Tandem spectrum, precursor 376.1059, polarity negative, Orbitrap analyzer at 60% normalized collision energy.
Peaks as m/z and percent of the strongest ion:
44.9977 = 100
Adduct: [M+HCOO]-
Formula: C15H14FN5O3
Smiles: Cc1c(N2C(=O)C3CC(O)CN3C2=O)nnn1-c1ccc(F)cc1
